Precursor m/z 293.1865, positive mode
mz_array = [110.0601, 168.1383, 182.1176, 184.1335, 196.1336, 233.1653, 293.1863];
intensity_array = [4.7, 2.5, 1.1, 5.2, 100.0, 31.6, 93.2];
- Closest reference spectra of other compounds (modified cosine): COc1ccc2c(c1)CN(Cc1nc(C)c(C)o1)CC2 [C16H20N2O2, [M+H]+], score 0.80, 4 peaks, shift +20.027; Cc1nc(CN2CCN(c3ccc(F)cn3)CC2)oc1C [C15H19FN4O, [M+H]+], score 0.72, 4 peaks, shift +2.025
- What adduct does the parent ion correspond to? [M+H]+
- Possible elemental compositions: C16H24N2O3 (+1.8 ppm), C13H25FN2O4 (-2.1 ppm), C16H24F4 (-7.5 ppm); 13 CHNOPSFCl formulas within 10 ppm
- Proposed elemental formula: C16H24N2O3
- Interpreted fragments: 233.1653 C14H21N2O+; 196.1336 C11H18NO2+; 184.1335 C10H18NO2+; 110.0601 C6H8NO+
- Hydrogen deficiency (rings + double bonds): 6
- Give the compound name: methyl 1-[(5-ethyl-1,3-oxazol-2-yl)methyl]-octahydro-1H-indole-2-carboxylate
- Enter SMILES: C12CCCCC1CC(C(=O)OC)N2Cc1ncc(CC)o1
- Which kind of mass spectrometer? Bruker timsTOF Pro 2
- CE: 20 eV
- CCS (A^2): 167.6
